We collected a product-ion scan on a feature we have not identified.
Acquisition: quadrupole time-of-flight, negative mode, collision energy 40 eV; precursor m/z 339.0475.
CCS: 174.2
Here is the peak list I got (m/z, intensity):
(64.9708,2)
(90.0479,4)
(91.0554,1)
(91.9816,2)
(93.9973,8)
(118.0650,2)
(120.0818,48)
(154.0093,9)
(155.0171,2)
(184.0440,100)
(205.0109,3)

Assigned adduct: [M-H]-. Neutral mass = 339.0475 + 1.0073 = 340.0548 Da.
With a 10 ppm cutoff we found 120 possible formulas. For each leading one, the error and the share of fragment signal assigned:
C14H16N2O4S2 -1.1 ppm, 100%
C9H17ClN6O2S2 +1.4 ppm, 100%
C12H10F2N6O2S -1.8 ppm, 100%
Parsimony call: C14H16N2O4S2 (-1.1 ppm, RDBE 8) beats C9H17ClN6O2S2, which covers the fragments equally but needs more heteroatom kinds.
Explained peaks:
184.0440 C8H10NO2S-, loss of C6H5NO2S
154.0093 C7H6O2S-, loss of C7H9N2O2S
93.9973 CH4NO2S-, loss of C13H11NO2S
90.0479 C7H6-, loss of C7H9N2O4S2
Portions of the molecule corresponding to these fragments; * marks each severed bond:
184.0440 *c1ccc(S(=O)(=O)N(*)C)cc1C
154.0093 *c1ccc(S(*)(=O)=O)cc1C
93.9973 *N(C)S(*)(=O)=O
90.0479 *c1ccc(*)c(C)c1
Candidate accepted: Cc1ncc(CN(C)S(=O)(=O)c2ccc(C(=O)O)c(C)c2)s1, C14H16N2O4S2.
